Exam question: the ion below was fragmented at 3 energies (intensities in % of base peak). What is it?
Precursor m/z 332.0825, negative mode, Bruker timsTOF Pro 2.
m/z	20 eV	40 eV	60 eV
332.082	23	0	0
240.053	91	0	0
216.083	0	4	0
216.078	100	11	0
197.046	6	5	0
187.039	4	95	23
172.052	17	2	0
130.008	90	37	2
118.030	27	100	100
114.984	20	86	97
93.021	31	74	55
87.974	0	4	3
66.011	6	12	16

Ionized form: [M-H]-. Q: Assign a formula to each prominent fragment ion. 240.053 C11H6N5O2-; 130.008 C3H4N3OS-; 66.011 C2N3-. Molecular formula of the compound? C14H15N5O3S. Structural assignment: CCOc1ccc(-c2noc(Cn3cnnc3S(C)=O)n2)cc1.
